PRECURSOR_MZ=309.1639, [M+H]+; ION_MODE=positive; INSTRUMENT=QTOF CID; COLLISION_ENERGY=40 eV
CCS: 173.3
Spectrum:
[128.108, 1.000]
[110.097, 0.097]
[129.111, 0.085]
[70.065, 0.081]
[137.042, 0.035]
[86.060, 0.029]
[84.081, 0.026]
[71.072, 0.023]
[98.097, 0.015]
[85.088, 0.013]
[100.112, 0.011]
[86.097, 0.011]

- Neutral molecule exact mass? 308.1558
- Candidate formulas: C11H19F3N6O (-2.0 ppm), C16H24N2O2S (+2.5 ppm), C8H21ClN10O (-7.2 ppm); 27 CHNOPSFCl formulas within 10 ppm
- Which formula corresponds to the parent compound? C16H24N2O2S
- Identify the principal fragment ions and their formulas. 137.042 C8H9S+, 128.108 C7H14NO+, 110.097 C7H12N+, 70.065 C4H8N+
- Canonical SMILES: CC1CN(CC(=O)N2CCCC2c2cccs2)CC(C)O1
